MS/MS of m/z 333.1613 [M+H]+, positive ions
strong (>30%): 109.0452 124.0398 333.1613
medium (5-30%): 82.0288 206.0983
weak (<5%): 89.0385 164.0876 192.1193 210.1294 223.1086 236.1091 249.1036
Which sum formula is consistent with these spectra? C18H21FN2O3
Write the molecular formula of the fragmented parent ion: C18H22FN2O3+
Identify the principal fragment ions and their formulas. 124.0398 C6H6NO2+; 109.0452 C7H6F+; 82.0288 C4H4NO+
Which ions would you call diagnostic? 109.0452 = fluorobenzyl
Suggested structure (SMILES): Cc1noc(C)c1C(=O)N(Cc1cccc(F)c1)CC1CCCO1
MS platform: Bruker timsTOF Pro 2
CE: stepped 20/40/60 eV
CCS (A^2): 174.2
